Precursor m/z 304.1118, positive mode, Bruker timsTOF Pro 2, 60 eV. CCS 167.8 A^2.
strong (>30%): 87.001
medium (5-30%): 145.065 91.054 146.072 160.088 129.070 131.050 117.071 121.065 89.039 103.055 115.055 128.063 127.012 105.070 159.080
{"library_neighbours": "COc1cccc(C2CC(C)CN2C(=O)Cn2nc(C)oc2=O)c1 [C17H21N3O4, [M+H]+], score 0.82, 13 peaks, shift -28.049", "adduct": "[M+H]+", "neutral_mass": "303.1041", "formula": "C15H17N3O2S", "precursor_ion": "C15H18N3O2S+", "diagnostic_ions": "91.054 = benzyl/tropylium", "rdbe": "9", "name": "N-[(6-methoxy-1,2,3,4-tetrahydronaphthalen-1-yl)methyl]-1,2,3-thiadiazole-5-carboxamide", "smiles": "c1c(OC)ccc2c1CCCC2CNC(=O)c1cnns1"}
